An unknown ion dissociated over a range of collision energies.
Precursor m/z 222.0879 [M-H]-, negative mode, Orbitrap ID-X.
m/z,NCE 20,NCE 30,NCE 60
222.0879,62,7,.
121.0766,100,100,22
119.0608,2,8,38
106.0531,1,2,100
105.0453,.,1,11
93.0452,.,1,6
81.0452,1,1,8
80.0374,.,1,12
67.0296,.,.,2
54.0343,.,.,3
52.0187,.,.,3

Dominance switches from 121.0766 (C7H9N2-) to 106.0531 (C6H6N2-) across the collision energy range.
What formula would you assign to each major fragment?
121.0766 C7H9N2-; 119.0608 C7H7N2-; 106.0531 C6H6N2-; 105.0453 C6H5N2-; 80.0374 C4H4N2-
Assigned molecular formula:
C10H13N3O3
Tentative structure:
CN1C(=O)CC(C(=O)O)C1c1ccnn1C
